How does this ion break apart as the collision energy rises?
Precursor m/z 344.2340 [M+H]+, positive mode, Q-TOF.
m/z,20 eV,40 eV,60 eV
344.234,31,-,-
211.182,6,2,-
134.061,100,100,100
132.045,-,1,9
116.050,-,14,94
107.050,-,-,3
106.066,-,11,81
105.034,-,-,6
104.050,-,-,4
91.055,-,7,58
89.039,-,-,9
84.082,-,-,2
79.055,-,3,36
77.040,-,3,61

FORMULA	C20H29N3O2
SMILES	CNc1ccccc1C(=O)N1CCC(NC(=O)CC2CCCC2)CC1
